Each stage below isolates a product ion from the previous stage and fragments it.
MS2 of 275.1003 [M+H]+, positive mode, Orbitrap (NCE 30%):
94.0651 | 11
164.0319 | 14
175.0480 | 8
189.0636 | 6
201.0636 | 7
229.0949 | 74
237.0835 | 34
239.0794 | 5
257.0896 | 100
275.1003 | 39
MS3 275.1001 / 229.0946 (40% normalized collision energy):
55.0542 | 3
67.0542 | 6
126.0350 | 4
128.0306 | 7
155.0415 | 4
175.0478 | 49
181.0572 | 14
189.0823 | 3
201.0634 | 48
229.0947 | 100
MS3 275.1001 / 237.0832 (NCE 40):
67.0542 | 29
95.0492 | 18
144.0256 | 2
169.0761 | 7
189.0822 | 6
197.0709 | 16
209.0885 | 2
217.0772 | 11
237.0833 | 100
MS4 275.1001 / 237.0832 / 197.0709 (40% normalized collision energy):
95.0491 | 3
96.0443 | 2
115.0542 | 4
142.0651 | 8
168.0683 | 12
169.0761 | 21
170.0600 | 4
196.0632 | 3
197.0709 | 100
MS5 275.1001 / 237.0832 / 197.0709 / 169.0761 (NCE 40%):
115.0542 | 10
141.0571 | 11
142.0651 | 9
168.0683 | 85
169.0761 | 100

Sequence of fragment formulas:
C12H14F3N2O2+, minus CH2O2 gives C11H12F3N2+
C12H14F3N2O2+, minus FH3O gives C12H11F2N2O+, minus F2H2 gives C12H9N2O+, minus CO gives C11H9N2+
Formula	C12H13F3N2O2
Smiles	O=C(O)C1CCCN(c2ncccc2C(F)(F)F)C1
